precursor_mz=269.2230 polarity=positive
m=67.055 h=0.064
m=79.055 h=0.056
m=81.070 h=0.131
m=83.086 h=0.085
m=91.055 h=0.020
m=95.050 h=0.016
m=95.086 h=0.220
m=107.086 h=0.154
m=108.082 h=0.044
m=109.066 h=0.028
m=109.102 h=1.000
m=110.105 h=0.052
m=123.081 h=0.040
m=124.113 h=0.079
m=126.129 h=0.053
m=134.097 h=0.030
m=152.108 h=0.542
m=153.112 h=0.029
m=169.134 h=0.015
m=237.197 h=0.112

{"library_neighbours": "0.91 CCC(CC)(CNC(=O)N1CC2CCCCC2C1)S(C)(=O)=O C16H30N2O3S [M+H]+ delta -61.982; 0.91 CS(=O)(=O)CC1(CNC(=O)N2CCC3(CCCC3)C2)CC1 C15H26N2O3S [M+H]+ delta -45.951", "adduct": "[M+H]+", "formula": "C15H28N2O2", "groups": "methoxy; urea; pyrrolidine", "smiles": "COCC(NC(=O)N1CC2CCCCC2C1)C(C)C", "name": "N-(1-methoxy-3-methylbutan-2-yl)-octahydro-1H-isoindole-2-carboxamide", "instrument": "Bruker timsTOF Pro 2", "collision_energy": "40 eV", "ccs": "167.3"}
